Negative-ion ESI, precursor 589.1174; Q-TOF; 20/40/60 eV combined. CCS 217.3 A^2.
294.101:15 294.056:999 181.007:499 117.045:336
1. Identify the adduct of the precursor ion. [2M-H]-
2. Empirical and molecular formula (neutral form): C12H13N3O4S
3. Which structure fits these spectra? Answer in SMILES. Cc1ncc(S(=O)(=O)N2CCCC2C(=O)O)cc1C#N
